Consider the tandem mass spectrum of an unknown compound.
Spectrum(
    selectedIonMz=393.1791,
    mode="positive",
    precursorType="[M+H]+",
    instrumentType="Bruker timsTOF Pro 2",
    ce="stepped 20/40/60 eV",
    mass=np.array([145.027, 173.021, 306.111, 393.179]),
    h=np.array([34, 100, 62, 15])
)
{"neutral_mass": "392.1712", "precursor_ion": "C21H24F3N2O2+", "fragments": "306.111 C17H15F3NO+, 173.021 C8H4F3O+, 145.027 C7H4F3+", "neutral_losses": "C4H9NO (morpholine) to 306.111", "formula": "C21H23F3N2O2", "rdbe": "10", "groups": "amide, tertiary amine, benzene ring, morpholine, trifluoromethyl", "smiles": "CC(NC(=O)c1cccc(C(F)(F)F)c1)C(c1ccccc1)N1CCOCC1", "name": "N-[1-(morpholin-4-yl)-1-phenylpropan-2-yl]-3-(trifluoromethyl)benzamide"}
